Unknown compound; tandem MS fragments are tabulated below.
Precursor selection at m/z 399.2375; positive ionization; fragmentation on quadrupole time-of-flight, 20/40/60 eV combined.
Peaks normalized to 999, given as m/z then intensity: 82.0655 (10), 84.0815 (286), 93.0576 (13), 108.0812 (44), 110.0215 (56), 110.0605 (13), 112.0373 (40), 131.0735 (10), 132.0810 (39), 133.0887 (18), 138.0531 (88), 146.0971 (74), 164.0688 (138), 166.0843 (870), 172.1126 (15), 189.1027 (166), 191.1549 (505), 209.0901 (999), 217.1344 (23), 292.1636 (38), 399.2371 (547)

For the [M+H]+ case the neutral comes to 399.2375 - 1.0073 = 398.2302 Da.
Taking C20H29F3N4O from the 62 candidates at 10 ppm (+2.2 ppm error, RDBE 7).
How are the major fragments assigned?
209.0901 C8H12F3N2O+, loss of C12H18N2
189.1027 C11H13N2O+, loss of C9H17F3N2
166.0843 C7H11F3N+, loss of C13H19N3O
164.0688 C7H9F3N+, loss of C13H21N3O
138.0531 C5H7F3N+, loss of C15H23N3O
110.0215 C3H3F3N+, loss of C17H27N3O
84.0815 C5H10N+, loss of C15H20F3N3O; tetrahydropyridinium (piperidine type)
Pieces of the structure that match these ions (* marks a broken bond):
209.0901 *C(=O)NC1CCN(CC(F)(F)F)CC1
166.0843 *C1CCN(CC(F)(F)F)CC1
164.0688 *C1CCN(CC(F)(F)F)CC1
Note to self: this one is CN(c1ccccc1)C1CCN(C(=O)NC2CCN(CC(F)(F)F)CC2)CC1, C20H29F3N4O.
